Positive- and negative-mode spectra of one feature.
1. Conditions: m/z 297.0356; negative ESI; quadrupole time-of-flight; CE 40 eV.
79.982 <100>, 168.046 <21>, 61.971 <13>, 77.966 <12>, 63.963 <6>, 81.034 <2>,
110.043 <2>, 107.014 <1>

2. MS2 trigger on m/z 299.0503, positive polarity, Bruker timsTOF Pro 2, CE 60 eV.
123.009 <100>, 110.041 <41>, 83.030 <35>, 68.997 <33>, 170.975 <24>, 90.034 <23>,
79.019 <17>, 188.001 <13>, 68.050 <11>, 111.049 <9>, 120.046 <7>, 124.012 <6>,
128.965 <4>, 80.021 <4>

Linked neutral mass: 298.0429 from 297.0356 as [M-H]-, 298.0430 from 299.0503 as [M+H]+
formula: C12H11FN2O4S
fragments: from the [M+H]+ precursor, 188.001 C6H6NO4S+; 170.975 C6H3O4S+; 110.041 C6H5FN+; 90.034 C6H4N+
smiles: O=C(Nc1ccccc1F)c1cc(S(N)(=O)=O)c(C)o1
name: N-(2-fluorophenyl)-5-methyl-4-sulfamoylfuran-2-carboxamide
